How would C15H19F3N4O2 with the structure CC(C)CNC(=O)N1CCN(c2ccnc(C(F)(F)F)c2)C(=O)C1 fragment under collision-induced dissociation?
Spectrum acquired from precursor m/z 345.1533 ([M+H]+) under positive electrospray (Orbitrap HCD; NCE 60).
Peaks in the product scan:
mz        rel_int   Ion
56.049    10        C3H6N+
127.050   8         C5H7N2O2+
148.037   6         C6H5F3N+
161.044   15
175.048   21        C7H6F3N2+
187.068   10
189.063   100       C8H8F3N2+
218.090   51        C9H11F3N3+
